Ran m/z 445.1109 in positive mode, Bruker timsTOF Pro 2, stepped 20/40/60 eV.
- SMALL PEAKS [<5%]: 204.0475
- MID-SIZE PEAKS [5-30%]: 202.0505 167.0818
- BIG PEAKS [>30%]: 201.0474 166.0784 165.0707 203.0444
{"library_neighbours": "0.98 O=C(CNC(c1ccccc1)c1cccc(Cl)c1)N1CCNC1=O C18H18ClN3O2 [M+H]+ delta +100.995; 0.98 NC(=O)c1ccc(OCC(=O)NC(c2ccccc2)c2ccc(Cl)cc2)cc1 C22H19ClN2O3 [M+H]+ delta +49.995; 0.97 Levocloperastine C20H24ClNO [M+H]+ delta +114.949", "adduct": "[M+H]+", "neutral_mass": "444.1023", "formula": "C21H21ClN4O3S", "precursor_ion": "C21H22ClN4O3S+", "fragments": "166.0784 C13H10+, 165.0707 C13H9+", "smiles": "CN(C)S(=O)(=O)c1ccc(NC(=O)NC(c2ccccc2)c2cccc(Cl)c2)nc1"}
